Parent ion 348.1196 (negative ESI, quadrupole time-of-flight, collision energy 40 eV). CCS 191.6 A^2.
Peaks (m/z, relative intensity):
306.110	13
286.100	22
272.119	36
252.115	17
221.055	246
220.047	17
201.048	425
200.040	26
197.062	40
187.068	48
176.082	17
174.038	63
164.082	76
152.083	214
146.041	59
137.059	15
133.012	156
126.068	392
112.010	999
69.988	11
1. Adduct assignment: [M-H]-
2. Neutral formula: C17H20FN3O2S
3. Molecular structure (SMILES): CC(=O)NC(C)(C)C(=O)Nc1nc(C)c(Cc2ccccc2F)s1
